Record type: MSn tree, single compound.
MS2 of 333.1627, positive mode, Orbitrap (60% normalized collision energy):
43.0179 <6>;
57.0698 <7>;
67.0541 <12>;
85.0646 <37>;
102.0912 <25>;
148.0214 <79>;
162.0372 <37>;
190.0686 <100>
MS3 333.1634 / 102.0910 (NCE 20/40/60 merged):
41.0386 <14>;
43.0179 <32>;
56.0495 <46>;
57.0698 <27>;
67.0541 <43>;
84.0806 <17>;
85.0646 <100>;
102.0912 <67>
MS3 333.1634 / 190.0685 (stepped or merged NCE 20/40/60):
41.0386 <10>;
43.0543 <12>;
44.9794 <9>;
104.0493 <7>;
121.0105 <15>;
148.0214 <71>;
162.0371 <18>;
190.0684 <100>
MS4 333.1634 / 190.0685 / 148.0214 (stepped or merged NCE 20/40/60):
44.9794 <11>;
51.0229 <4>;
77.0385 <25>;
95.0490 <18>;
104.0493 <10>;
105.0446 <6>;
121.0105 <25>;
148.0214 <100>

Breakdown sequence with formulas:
C18H25N2O2S+, minus C13H13NOS gives C5H12NO+
C18H25N2O2S+, minus C7H13NO2 gives C11H12NS+, minus C3H6 gives C8H6NS+
Q: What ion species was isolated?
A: [M+H]+
Q: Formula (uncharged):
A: C18H24N2O2S
Q: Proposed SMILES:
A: CCCn1cc(SCC(=O)NCC2CCCO2)c2ccccc21
